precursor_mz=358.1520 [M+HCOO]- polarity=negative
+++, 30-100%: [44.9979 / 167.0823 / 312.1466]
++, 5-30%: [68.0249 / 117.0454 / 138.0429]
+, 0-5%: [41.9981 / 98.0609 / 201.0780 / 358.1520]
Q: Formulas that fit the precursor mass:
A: C16H19N5O2 (-0.2 ppm), C12H24FNO7 (+0.4 ppm), C11H20ClN9 (+2.5 ppm), C11H19F4N5O (+3.9 ppm); 13 CHNOPSFCl formulas within 5 ppm
Q: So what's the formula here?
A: C16H19N5O2
Q: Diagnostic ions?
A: 41.9981 = cyanate
Q: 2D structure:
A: C1CCC(C(=O)NC)N(C(=O)c2ccc(-n3cnnc3)cc2)C1
Q: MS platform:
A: Orbitrap ID-X
Q: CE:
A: stepped or merged NCE 15/20/60
